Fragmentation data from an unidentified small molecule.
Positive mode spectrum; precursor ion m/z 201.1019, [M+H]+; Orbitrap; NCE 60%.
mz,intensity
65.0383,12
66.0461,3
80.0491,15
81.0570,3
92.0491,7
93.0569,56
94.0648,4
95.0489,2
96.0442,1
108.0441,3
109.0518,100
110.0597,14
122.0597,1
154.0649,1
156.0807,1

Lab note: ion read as [M+H]+, so M = 201.1019 - 1.0073 = 200.0946 Da.
5 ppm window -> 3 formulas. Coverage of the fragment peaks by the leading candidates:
C12H12N2O -1.7 ppm, 100%
C4H14ClFN6 -3.1 ppm, 91%
C7H12F4N2 +4.8 ppm, 0%
Result: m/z 110.0597 explained (C6H8NO+, C12H12N2O); not explained (C4H14ClFN6).
On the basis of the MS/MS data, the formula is C12H12N2O (-1.7 ppm; 8 rings and double bonds).
Taking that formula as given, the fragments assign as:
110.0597 C6H8NO+, loss of C6H5N
109.0518 C6H7NO+, loss of C6H6N
108.0441 C6H6NO+, loss of C6H7N
94.0648 C6H8N+, loss of C6H5NO
93.0569 C6H7N+, loss of C6H6NO
92.0491 C6H6N+, loss of C6H7NO
81.0570 C5H7N+, loss of C7H6NO
80.0491 C5H6N+, loss of C7H7NO
65.0383 C5H5+, loss of C7H8N2O
Fragment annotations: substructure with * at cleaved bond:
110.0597 *Nc1ccccc1O
109.0518 *Nc1ccccc1O
108.0441 *Nc1ccccc1O
94.0648 *Cc1ccccn1
Record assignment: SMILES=Oc1ccccc1NCc1ccccn1; formula=C12H12N2O
